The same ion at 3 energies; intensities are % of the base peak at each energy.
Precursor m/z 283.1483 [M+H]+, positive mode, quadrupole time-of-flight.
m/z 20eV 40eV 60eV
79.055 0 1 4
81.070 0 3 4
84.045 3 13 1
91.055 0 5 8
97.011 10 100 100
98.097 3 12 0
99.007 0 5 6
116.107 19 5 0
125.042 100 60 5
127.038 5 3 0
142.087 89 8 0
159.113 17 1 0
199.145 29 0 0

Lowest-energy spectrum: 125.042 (C7H9S+) on top. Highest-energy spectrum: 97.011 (C5H5S+) on top.
1. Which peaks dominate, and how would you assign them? 199.145 C10H19N2O2+; 159.113 C7H15N2O2+; 142.087 C7H12NO2+; 125.042 C7H9S+; 116.107 C6H14NO+; 98.097 C6H12N+; 97.011 C5H5S+; 84.045 C4H6NO+
2. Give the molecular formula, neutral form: C14H22N2O2S
3. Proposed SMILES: CCC(NC(=O)N1CC(C)OC(C)C1)c1cccs1
